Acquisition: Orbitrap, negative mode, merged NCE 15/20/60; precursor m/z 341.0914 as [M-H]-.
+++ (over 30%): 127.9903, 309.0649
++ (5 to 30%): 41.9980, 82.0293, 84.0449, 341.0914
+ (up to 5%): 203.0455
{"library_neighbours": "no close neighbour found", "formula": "C15H19ClN2O5", "fragments": "309.0649 C14H14ClN2O4-; 127.9903 C5H3ClNO-; 84.0449 C4H6NO-; 82.0293 C4H4NO-; 41.9980 CNO-", "smiles": "COC(=O)CCCNC(=O)c1cnc(OC2CCOC2)c(Cl)c1"}
